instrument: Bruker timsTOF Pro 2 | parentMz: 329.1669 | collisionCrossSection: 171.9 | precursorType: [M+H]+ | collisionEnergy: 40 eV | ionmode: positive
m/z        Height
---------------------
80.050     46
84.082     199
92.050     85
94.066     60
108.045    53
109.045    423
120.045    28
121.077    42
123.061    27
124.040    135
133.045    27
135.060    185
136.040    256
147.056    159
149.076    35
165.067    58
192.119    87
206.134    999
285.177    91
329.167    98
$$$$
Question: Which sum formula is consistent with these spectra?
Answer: C19H21FN2O2
Question: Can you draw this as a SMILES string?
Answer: O=C(O)c1cccnc1CN1CCCCC1Cc1ccccc1F
